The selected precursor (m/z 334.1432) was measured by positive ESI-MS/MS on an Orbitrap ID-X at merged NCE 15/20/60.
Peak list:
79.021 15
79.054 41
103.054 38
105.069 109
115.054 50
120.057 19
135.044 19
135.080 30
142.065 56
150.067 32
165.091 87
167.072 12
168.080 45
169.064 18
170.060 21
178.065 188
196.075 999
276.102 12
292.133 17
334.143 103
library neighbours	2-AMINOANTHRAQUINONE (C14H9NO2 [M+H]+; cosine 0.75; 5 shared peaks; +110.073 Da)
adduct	[M+H]+
neutral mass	333.1365
candidate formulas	C21H19NO3 (-1.7 ppm), C13H21ClFN5O2 (-2.6 ppm), C15H25Cl2N3O (-4.6 ppm), C11H20ClF4N5 (+4.8 ppm); 28 CHNOPSFCl formulas within 5 ppm
formula	C21H19NO3
fragments	196.075 C13H10NO+; 178.065 C13H8N+; 168.080 C12H10N+; 165.091 C10H13O2+; 142.065 C10H8N+; 115.054 C9H7+; 105.069 C8H9+; 79.054 C6H7+
smiles	COc1ccc(C2CC(=O)Nc3ccc4ccccc4c32)c(OC)c1
name	1-(2,4-dimethoxyphenyl)-1,4-dihydrobenzo[f]quinolin-3(2H)-one
